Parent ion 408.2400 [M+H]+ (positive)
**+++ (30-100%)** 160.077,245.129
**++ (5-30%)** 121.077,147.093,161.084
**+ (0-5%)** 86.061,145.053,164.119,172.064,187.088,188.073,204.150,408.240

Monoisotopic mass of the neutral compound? 407.2321
Candidate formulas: C17H34ClF4N3O (+0.2 ppm), C23H29N5O2 (+1.5 ppm), C15H33F4N5OS (-3.6 ppm), C15H30FN7O5 (+8.5 ppm); 45 CHNOPSFCl formulas within 10 ppm
Elemental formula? C23H29N5O2
MS2 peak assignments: 245.129 C14H17N2O2+; 188.073 C11H10NO2+; 160.077 C10H10NO+; 147.093 C9H11N2+; 121.077 C7H9N2+
rdbe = 12
Structure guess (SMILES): COc1ccc2[nH]cc(CC(=O)NC(C)CN3CCN(c4ccccn4)CC3)c2c1
MS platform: Bruker timsTOF Pro 2
CE: 40 eV
Collision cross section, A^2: 201.3
